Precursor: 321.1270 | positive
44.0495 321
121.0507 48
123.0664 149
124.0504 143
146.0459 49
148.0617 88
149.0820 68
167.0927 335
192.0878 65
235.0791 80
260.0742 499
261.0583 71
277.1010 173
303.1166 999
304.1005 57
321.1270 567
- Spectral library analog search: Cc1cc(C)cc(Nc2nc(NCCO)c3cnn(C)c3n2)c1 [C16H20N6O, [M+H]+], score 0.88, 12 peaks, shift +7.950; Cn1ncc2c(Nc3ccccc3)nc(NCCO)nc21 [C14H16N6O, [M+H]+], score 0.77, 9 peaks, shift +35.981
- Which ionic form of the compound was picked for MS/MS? [M+H]+
- Elemental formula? C14H14F2N6O
- Can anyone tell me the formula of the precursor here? C14H15F2N6O+
- Fragmentation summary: 303.1166 C14H13F2N6+, 277.1010 C12H11F2N6+, 260.0742 C12H8F2N5+, 148.0617 C6H6N5+, 44.0495 C2H6N+
- What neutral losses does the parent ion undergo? H2O (water) to 303.1166
- Groups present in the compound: alcohol, aniline nitrogen, benzene ring, pyrazole, pyrimidine, aryl fluoride
- In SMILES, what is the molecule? Cn1ncc2c(NCCO)nc(Nc3ccc(F)c(F)c3)nc21
- Proposed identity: 2-((6-((3,4-difluorophenyl)amino)-1-methyl-1H-pyrazolo[3,4-d]pyrimidin-4-yl)amino)ethanol
- MS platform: Orbitrap ID-X
- Which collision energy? NCE 45
